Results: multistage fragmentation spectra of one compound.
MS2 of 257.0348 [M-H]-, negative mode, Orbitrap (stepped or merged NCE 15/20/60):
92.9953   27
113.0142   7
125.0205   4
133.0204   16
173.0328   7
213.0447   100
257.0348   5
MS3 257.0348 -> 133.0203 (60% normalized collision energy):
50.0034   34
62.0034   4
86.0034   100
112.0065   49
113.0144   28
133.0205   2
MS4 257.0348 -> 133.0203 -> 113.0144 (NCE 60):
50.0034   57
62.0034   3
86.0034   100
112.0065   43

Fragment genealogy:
C8H6F5N2O2- -(CH4F4O2)-> C7H2FN2- -(FH)-> C7HN2-
Identify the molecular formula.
C8H7F5N2O2
Q: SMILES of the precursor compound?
CCn1nc(C(F)(F)F)c(C(=O)O)c1C(F)F
